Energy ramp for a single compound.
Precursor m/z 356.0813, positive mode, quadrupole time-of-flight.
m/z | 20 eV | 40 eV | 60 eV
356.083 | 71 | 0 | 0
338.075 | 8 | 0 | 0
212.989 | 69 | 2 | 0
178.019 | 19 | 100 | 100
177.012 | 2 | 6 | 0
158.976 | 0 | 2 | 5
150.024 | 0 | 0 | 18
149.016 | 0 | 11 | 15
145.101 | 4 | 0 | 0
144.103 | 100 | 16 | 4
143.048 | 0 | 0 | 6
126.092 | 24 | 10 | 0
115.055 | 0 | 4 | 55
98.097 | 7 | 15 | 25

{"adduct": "[M+H]+", "formula": "C17H19Cl2NO3", "smiles": "CC1CCC(C(=O)O)CN1C(=O)C1CC1c1ccc(Cl)cc1Cl"}
